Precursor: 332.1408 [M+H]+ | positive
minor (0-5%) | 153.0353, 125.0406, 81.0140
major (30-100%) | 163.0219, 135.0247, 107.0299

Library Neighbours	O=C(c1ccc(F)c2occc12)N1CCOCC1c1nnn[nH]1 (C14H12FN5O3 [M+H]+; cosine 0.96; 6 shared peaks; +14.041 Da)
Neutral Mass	331.1332
Formula	C17H18FN3O3
Fragments	135.0247 C8H4FO+, 107.0299 C7H4F+
Smiles	C(=O)(c1ccc(F)c2occc12)N1CCCC(N2CCNC2=O)C1
Name	1-[1-(7-fluoro-1-benzofuran-4-carbonyl)piperidin-3-yl]imidazolidin-2-one
Instrument	Bruker timsTOF Pro 2
Collision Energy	60 eV
Ccs	171.7
